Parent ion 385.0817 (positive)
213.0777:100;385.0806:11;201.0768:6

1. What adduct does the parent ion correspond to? [M+H]+
2. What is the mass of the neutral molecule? 384.0738
3. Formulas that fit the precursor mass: C17H13ClN6O3 (+1.7 ppm), C15H23ClFO4PS (+4.4 ppm), C20H11F3N2O3 (+5.8 ppm), C13H17ClN8S2 (+9.9 ppm); 196 CHNOPSFCl formulas within 10 ppm
4. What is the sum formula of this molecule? C17H13ClN6O3
5. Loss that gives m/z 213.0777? C6H5ClN2O2
6. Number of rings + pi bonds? 14
7. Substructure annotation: aniline nitrogen, nitro, benzene ring, pyrimidine, aryl chloride
8. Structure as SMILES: Cn1c(=O)c2ccccc2n2c(CNc3ccc(Cl)c([N+](=O)[O-])c3)nnc12
9. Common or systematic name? 1-{[(4-chloro-3-nitrophenyl)amino]methyl}-4-methyl-4H,5H-[1,2,4]triazolo[4,3-a]quinazolin-5-one
10. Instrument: Bruker timsTOF Pro 2
11. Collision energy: 20 eV
12. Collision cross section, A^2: 179.7
